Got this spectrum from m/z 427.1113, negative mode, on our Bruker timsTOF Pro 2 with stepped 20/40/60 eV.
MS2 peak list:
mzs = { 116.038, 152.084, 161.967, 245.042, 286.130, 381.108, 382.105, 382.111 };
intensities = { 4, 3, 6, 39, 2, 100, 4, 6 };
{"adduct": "[M+HCOO]-", "formula": "C16H22N4O3S2", "smiles": "C(=O)(Cc1cn(C)nc1C)NC1CCCN(S(=O)(=O)c2cccs2)C1", "name": "2-(1,3-dimethyl-1H-pyrazol-4-yl)-N-[(3R)-1-(thiophene-2-sulfonyl)piperidin-3-yl]acetamide"}
